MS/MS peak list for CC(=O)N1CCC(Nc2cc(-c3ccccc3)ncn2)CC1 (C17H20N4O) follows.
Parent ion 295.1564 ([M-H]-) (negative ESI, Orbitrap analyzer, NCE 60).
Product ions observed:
169.0755 / 8%; 170.0712 / 100%; 196.0873 / 10%; 253.1447 / 16%
